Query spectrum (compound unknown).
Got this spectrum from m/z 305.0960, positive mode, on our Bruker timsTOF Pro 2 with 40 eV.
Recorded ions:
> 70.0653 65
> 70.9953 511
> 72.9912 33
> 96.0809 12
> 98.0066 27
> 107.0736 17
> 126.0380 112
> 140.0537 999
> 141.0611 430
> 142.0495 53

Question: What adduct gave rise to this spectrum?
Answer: [M+H]+
Question: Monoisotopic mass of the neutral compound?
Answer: 304.0882
Question: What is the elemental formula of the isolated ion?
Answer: C15H17N2O3S+
Question: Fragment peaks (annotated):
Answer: 141.0611 C7H11NS+, 140.0537 C7H10NS+, 126.0380 C6H8NS+
Question: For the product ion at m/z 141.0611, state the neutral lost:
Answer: C8H6NO3
Question: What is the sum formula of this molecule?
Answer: C15H16N2O3S
Question: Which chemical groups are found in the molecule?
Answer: lactam, benzene ring, thiazole
Question: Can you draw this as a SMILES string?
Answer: CC(C)c1nc(COc2cccc3c2NC(=O)CO3)cs1
